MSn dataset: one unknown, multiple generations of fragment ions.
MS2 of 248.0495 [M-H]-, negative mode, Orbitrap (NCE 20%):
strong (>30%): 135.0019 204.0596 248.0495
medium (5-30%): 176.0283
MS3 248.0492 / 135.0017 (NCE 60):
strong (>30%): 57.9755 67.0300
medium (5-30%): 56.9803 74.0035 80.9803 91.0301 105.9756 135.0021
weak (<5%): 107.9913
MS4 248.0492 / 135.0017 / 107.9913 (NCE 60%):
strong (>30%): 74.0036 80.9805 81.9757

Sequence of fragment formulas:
C11H10N3O2S-, minus C5H7NO2 gives C6H3N2S-, minus CHN gives C5H2NS-
Which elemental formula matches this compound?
C11H11N3O2S
Structural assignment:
O=C(O)C1CCCN1c1ncnc2sccc12
